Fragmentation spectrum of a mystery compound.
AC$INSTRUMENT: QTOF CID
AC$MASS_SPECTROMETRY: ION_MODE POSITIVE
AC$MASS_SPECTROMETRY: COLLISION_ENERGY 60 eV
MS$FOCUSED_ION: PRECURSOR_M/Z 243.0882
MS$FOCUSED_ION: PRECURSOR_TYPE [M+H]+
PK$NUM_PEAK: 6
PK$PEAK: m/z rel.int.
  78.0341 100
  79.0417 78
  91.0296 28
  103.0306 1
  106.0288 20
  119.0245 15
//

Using [M+H]+, the arithmetic 243.0882 - 1.0073 gives 242.0809 Da for M.
17 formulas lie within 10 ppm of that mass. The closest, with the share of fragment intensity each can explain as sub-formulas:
C12H10N4O2 +2.3 ppm, 100%
C9H11FN4O3 -2.5 ppm, 100%
C10H15N2O3P -4.6 ppm, 100%
C11H15ClN2O2 -5.3 ppm, 94%
C7H11ClN8 +5.8 ppm, 100%
Fragment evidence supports C12H10N4O2 and C7H11ClN8 equally; accepted formula C12H10N4O2 at +2.3 ppm with RDBE 10.
Candidate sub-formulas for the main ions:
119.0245 C6H3N2O+, loss of C6H8N2O
106.0288 C6H4NO+, loss of C6H7N3O
91.0296 C5H3N2+, loss of C7H8N2O2
79.0417 C5H5N+, loss of C7H6N3O2
78.0341 C5H4N+, loss of C7H7N3O2
Bond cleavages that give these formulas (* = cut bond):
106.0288 *C(=O)c1ccncc1
91.0296 *Nc1cccc(*)n1
79.0417 *c1ccncc1
78.0341 *c1ccncc1
Identified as NC(=O)c1cccc(NC(=O)c2ccncc2)n1 (molecular formula C12H10N4O2).
